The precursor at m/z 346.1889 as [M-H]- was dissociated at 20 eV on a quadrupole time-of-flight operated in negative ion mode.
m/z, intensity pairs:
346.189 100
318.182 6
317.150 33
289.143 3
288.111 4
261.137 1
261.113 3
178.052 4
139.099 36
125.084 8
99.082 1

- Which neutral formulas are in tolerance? C17H25N5O3 (+1.3 ppm), C15H30N3O4P (-3.5 ppm), C11H27F2N5O5 (-5.3 ppm), C12H23F2N9O (-9.2 ppm); 23 CHNOPSFCl formulas within 10 ppm
- Give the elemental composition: C17H25N5O3
- Label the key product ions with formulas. 317.150 C15H19N5O3-; 139.099 C6H11N4-; 125.084 C5H9N4-
- Number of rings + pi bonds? 8
- Structure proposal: CCOc1ccc(NC(=O)Cn2nnnc2C(C)(C)C)cc1OCC
- Can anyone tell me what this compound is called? 2-(5-tert-butyl-1H-1,2,3,4-tetrazol-1-yl)-N-(3,4-diethoxyphenyl)acetamide
